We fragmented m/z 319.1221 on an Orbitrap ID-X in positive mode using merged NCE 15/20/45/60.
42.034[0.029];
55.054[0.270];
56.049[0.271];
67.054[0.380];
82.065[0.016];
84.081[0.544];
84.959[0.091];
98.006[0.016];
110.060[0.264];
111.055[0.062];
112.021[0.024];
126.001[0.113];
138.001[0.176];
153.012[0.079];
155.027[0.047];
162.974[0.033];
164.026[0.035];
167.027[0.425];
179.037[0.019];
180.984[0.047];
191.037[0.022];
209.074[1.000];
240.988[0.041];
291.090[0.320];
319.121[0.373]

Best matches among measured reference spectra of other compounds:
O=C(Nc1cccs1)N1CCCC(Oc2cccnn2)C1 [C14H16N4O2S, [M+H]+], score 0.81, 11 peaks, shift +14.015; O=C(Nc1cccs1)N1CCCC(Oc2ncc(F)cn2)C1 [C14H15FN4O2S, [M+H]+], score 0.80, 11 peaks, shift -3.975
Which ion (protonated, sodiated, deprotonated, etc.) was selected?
[M+H]+
Q: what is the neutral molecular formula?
C15H18N4O2S
Major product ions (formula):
209.074 C10H13N2OS+; 167.027 C7H7N2OS+; 84.081 C5H10N+
Structure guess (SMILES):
Cc1ccc(OC2CCN(C(=O)Nc3cccs3)CC2)nn1
